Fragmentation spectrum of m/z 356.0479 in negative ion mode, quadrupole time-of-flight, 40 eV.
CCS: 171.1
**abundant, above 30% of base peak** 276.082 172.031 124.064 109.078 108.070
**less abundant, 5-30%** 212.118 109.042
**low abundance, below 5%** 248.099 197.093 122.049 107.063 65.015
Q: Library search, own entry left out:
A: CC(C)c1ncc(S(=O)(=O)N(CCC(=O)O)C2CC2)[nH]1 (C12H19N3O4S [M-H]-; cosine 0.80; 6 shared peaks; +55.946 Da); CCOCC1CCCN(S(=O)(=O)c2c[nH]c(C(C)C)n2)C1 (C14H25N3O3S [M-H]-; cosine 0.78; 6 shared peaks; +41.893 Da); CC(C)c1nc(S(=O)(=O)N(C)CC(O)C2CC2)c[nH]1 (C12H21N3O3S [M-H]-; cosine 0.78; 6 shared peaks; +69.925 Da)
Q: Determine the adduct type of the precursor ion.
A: [M-H]-
Q: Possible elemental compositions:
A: C14H16ClN3O4S (+0.5 ppm), C19H13ClFNO3 (-4.5 ppm), C10H18Cl2N5O3P (+7.7 ppm), C17H18Cl2FNS (+8.6 ppm), C10H11F4N5O3S (+9.3 ppm); 131 CHNOPSFCl formulas within 10 ppm
Q: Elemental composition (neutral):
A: C14H16ClN3O4S
Q: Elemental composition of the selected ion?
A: C14H15ClN3O4S-
Q: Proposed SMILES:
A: Cc1cc(Cl)c(C(=O)O)cc1NS(=O)(=O)c1c[nH]c(C(C)C)n1
